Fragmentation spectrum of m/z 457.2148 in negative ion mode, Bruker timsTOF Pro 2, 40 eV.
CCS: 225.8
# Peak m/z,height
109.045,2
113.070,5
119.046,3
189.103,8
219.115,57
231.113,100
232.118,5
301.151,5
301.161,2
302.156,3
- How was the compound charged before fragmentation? [M+HCOO]-
- Theoretical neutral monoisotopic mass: 412.2162
- Elemental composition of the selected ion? C25H30FN2O5-
- To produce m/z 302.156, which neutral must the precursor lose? C7H9NO3
- Give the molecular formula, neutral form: C24H29FN2O3
- SMILES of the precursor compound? C1C(NC(=O)N2CCC(O)(Cc3ccc(F)cc3)CC2)CCOC1c1ccccc1
